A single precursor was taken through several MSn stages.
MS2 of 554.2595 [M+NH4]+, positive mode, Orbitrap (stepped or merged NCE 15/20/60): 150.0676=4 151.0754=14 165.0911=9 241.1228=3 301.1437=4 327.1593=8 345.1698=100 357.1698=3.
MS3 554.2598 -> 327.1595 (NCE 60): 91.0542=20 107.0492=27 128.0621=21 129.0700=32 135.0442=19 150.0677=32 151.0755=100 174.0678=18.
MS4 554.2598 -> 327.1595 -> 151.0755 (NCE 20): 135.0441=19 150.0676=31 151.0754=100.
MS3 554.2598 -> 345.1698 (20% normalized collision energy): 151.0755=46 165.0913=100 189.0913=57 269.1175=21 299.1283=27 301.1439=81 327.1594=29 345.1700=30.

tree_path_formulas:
C27H40NO11+ -(C7H17NO7)-> C20H23O4+ -(C11H12O2)-> C9H11O2+
C27H40NO11+ -(C7H15NO6)-> C20H25O5+
Formula	C27H36O11
Class	2-arylbenzofuran flavonoids
Smiles	COc1ccc(C2Oc3c(OC)cc(CCCO)cc3C2COC2OC(CO)C(O)C(O)C2O)cc1OC
